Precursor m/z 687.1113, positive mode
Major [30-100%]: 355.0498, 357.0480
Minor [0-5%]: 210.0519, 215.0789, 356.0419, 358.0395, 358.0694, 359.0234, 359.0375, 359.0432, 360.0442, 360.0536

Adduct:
[2M+Na]+
What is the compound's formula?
C13H17ClN2O4S
SMILES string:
O=C(CCNS(=O)(=O)c1ccccc1Cl)N1CCOCC1
Instrument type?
Bruker timsTOF Pro 2
CE:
60 eV
Collision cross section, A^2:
245.6
